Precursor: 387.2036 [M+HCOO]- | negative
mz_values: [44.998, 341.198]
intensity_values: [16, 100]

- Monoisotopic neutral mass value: 342.2056
- Neutral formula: C19H26N4O2
- Which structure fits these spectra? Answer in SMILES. CCn1ncc2ccc(NC(=O)N3CCCC3C3CCOCC3)cc21
- MS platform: Orbitrap ID-X
- Collision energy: 20% (normalized)
